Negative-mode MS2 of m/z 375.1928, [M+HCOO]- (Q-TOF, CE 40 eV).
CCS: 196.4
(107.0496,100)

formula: C19H26N2O3
precursor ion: C20H27N2O5-
fragments: 107.0496 C7H7O-
smiles: Cc1ccc(OCCNC(=O)C2CCCN(C(=O)C3CC3)C2)cc1
